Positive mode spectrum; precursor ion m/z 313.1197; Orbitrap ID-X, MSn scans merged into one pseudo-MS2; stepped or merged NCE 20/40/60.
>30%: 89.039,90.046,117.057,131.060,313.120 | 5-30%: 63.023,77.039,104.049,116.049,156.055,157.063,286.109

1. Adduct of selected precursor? [M+H]+
2. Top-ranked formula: C18H12N6
3. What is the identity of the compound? 2-(1H-indol-3-yl)-7-(pyridin-3-yl)[1,2,4]triazolo[1,5-a]pyrimidine
4. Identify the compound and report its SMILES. c1cncc(-c2ccnc3nc(-c4c[nH]c5ccccc45)nn23)c1
